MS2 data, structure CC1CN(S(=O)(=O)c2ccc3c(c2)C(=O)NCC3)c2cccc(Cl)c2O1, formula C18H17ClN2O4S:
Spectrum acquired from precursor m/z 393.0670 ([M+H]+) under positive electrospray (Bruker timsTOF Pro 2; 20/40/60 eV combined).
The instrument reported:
[118.0659, 8.5%] = C8H8N+ | [126.9953, 6.8%] | [146.0609, 21.3%] = C9H8NO+ | [147.0688, 46.9%] | [154.0065, 90.0%] = C7H5ClNO+ | [154.0427, 7.9%] = C8H9ClN+ | [167.0142, 11.4%] | [182.0378, 100.0%] = C9H9ClNO+ | [183.0451, 54.1%] | [184.0430, 7.7%] = C8H10NO2S+ | [212.0384, 13.7%] = C9H10NO3S+ | [393.0677, 89.5%] = C18H18ClN2O4S+
CCS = 178.7
